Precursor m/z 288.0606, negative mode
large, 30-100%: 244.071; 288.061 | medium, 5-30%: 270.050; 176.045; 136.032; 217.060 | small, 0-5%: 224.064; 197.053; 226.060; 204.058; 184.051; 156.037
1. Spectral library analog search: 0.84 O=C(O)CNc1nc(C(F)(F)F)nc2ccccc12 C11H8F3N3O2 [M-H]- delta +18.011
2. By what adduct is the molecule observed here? [M-H]-
3. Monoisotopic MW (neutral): 289.0674
4. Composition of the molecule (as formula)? C11H10F3N3O3
5. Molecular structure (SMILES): O=C(O)C1CC1C(=O)NCc1nccc(C(F)(F)F)n1
6. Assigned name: 2-({[4-(trifluoromethyl)pyrimidin-2-yl]methyl}carbamoyl)cyclopropane-1-carboxylic acid
7. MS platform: Bruker timsTOF Pro 2
8. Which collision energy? 20 eV
9. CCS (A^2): 162.9
